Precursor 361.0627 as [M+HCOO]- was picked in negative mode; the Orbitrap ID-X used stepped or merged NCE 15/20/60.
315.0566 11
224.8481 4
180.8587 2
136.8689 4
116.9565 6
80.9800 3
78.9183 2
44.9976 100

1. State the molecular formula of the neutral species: C13H17ClN2O3S
2. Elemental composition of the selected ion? C14H18ClN2O5S-
3. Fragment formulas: 315.0566 C13H16ClN2O3S-
4. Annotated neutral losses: CH2O2 (formic acid from the adduct) to 315.0566
5. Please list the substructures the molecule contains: sulfonamide; pyridine; piperidine; aryl chloride
6. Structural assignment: O=S(=O)(C1CC1)N1CCC(Oc2ccncc2Cl)CC1
